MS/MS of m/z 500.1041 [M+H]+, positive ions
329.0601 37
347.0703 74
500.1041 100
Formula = C24H20Cl2FN5O2
Precursor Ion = C24H21Cl2FN5O2+
Fragments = 329.0601 C16H11ClFN4O+
Smiles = c1(-c2nc(Nc3ccc(F)cc3Cl)ncc2C)c[nH]c(C(=O)NC(CO)c2cccc(Cl)c2)c1
Name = VX-11e
Instrument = Orbitrap ID-X
Collision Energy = NCE 20
